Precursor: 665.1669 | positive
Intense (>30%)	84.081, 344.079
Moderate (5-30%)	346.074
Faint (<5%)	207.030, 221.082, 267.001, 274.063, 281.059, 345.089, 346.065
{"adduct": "[2M+Na]+", "formula": "C15H16ClN3O3", "fragments": "84.081 C5H10N+", "smiles": "O=C(Cc1ccc(O)cc1Cl)N1CCCCC1c1ncon1", "instrument": "Bruker timsTOF Pro 2", "collision_energy": "60 eV", "ccs": "236.2"}
